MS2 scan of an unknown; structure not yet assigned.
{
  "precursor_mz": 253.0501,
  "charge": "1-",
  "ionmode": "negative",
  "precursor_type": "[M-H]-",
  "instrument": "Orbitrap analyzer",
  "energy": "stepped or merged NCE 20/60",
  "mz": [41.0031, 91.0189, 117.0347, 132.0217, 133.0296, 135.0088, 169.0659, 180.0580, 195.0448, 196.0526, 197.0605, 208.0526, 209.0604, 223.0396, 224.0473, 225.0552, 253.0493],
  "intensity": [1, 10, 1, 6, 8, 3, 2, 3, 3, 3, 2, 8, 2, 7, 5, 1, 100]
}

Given [M-H]-, one obtains M = 253.0501 + 1.0073 = 254.0574 Da.
Note: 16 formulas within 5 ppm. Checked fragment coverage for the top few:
C10H11ClN4O2 +1.3 ppm, 50%
C9H11N4O3P +2.0 ppm, 50%
C15H10O4 -2.1 ppm, 100%
C6H12FN4O4P -2.5 ppm, 100%
C7H12ClFN4O3 -3.2 ppm, 79%
Result: C15H10O4 (-2.1 ppm, RDBE 11). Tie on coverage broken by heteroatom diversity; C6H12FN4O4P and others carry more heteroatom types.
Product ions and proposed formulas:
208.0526 C14H8O2-, loss of CHO2
133.0296 C8H5O2-, loss of C7H4O2
132.0217 C8H4O2-, loss of C7H5O2
91.0189 C6H3O-, loss of C9H6O3
Which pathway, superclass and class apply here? Shikimates and Phenylpropanoids > Isoflavonoids
Result: daidzein | C15H10O4 | O=c1c(-c2ccc(O)cc2)coc2cc(O)ccc12
